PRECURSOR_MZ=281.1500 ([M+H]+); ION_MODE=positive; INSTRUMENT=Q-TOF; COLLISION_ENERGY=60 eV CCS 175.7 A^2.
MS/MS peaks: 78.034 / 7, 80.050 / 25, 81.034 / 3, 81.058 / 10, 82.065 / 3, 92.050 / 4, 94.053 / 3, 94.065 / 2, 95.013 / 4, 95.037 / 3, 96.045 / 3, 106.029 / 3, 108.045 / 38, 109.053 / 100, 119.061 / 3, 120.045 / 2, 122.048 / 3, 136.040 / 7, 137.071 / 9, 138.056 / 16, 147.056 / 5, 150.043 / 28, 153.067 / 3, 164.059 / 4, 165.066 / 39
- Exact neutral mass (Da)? 280.1423
- Elemental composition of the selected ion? C14H21N2O4+
- Assign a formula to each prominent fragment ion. 165.066 C8H9N2O2+; 109.053 C6H7NO+; 108.045 C6H6NO+
- Peak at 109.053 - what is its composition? C6H7NO+
- Neutral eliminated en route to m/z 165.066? C6H12O2
- Deduce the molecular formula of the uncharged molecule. C14H20N2O4
- Calc. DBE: 6
- Which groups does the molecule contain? ester; amide; pyridine
- Common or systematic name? propan-2-yl 2-methyl-3-[(1-methyl-6-oxo-1,6-dihydropyridin-3-yl)formamido]propanoate
- Proposed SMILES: CC(C)OC(=O)C(C)CNC(=O)c1ccc(=O)n(C)c1
